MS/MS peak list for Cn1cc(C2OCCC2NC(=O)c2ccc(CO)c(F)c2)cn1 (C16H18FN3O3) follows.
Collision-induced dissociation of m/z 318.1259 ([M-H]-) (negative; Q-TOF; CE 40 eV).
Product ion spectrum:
peak, Peak m/z, norm. int., label
1, 77.041, 125, 
2, 81.047, 41, 
3, 95.031, 80, C6H4F-
4, 105.035, 1000, C7H5O-
5, 120.031, 21, C6H4N2O-
6, 125.041, 554, C7H6FO-
7, 162.069, 25, 
8, 167.052, 28, C9H8FO2-
9, 168.047, 25, C8H7FNO2-
10, 192.077, 43, C9H10N3O2-
